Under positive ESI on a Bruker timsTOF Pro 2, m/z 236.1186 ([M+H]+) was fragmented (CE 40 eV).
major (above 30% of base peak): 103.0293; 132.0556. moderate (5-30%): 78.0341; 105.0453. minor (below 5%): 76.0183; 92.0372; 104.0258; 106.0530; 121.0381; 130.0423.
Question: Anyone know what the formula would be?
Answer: C15H13N3
Question: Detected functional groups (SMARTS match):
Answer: aniline nitrogen, nitrile, benzene ring, pyridine
Question: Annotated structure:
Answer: N#Cc1ccc(N2CCC2c2ccccc2)nc1
